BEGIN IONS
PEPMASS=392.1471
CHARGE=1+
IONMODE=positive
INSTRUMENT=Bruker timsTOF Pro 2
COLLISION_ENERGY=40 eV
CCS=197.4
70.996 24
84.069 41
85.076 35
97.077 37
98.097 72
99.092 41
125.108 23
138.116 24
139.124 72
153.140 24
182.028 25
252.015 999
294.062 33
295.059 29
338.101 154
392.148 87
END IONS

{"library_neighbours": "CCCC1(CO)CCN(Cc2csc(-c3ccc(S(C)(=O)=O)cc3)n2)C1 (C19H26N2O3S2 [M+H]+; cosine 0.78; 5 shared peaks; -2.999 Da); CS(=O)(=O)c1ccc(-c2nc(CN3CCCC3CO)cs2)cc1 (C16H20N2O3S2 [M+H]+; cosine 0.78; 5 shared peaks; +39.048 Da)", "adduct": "[M+H]+", "candidate_formulas": "C15H28ClF2NO4S (+0.7 ppm), C19H25N3O2S2 (+2.6 ppm), C11H21F4N7O2S (-3.9 ppm); 118 CHNOPSFCl formulas within 10 ppm", "formula": "C19H25N3O2S2", "precursor_ion": "C19H26N3O2S2+", "fragments": "338.101 C15H20N3O2S2+; 252.015 C11H10NO2S2+; 139.124 C8H15N2+; 99.092 C5H11N2+; 98.097 C6H12N+", "name": "1-(cyclopropylmethyl)-4-{[2-(4-methanesulfonylphenyl)-1,3-thiazol-4-yl]methyl}piperazine", "smiles": "CS(=O)(=O)c1ccc(-c2nc(CN3CCN(CC4CC4)CC3)cs2)cc1"}
